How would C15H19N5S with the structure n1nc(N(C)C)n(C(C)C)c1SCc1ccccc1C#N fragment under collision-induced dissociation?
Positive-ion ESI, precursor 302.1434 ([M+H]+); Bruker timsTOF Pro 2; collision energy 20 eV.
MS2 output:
less abundant [5 to 30%]: 144.0474	302.1436
abundant [over 30%]: 260.0970
CCS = 165.5
